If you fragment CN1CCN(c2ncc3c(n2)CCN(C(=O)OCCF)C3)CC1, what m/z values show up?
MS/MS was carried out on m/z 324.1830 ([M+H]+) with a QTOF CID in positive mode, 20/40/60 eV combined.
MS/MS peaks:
strong (>30%): 324.184 267.126 148.088
medium (5-30%): 203.094 177.115 121.077
weak (<5%): 174.103 221.104 160.088 80.051 293.142 175.101 107.063
CCS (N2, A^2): 184.4
